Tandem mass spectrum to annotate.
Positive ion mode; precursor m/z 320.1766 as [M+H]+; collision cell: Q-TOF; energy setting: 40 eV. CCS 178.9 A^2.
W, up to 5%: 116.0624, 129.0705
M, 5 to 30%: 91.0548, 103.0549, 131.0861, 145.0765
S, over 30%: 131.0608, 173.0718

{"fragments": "173.0718 C10H9N2O+, 145.0765 C9H9N2+, 131.0861 C10H11+, 131.0608 C8H7N2+, 129.0705 C10H9+, 116.0624 C9H8+, 103.0549 C8H7+, 91.0548 C7H7+", "formula": "C20H21N3O", "rdbe": "12", "smiles": "c1ccccc1C1(CNC(=O)CCc2nc3ccccc3[nH]2)CC1"}
